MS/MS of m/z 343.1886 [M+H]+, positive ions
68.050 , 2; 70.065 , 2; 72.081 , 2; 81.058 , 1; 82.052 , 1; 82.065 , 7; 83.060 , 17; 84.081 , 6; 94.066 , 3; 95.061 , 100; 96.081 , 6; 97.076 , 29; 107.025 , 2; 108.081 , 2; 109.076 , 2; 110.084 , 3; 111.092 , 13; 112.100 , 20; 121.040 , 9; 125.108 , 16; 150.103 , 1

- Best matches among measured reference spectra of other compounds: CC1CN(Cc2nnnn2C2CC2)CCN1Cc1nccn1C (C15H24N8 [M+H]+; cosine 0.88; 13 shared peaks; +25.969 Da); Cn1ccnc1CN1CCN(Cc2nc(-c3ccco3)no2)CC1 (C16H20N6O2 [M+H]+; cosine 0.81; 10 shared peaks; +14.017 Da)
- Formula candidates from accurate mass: C14H23FN6O3 (-0.7 ppm), C17H22N6O2 (+2.6 ppm), C25H23F (+8.6 ppm), C14H23F5N4 (-8.7 ppm), C18H31O2PS (+9.0 ppm); 46 CHNOPSFCl formulas within 10 ppm
- Which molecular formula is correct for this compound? C17H22N6O2
- Which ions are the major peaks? 125.108 C7H13N2+, 112.100 C6H12N2+, 97.076 C5H9N2+, 95.061 C5H7N2+, 83.060 C4H7N2+
- Any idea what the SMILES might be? N1(Cc2nc(-c3ccco3)no2)CCN(Cc2nccn2C)C(C)C1
- MS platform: Bruker timsTOF Pro 2
- Energy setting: 60 eV
- CCS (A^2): 179.1
